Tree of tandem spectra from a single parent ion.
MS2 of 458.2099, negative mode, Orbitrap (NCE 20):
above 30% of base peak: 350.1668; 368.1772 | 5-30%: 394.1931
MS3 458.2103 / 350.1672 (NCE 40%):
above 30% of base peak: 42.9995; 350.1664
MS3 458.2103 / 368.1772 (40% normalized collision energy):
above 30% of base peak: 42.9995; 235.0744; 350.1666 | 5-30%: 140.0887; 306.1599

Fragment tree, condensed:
C22H29BN3O7-, minus C3H8O4 gives C19H21BN3O3-
C22H29BN3O7-, minus C3H6O3 gives C19H23BN3O4-
{"adduct": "[M+HCOO]-", "formula": "C21H28BN3O5", "smiles": "C(C(C)C)C(NC(=O)C(NC(=O)c1cccc(-c2ccccc2)n1)C(C)O)B(O)O", "name": "Delanzomib"}
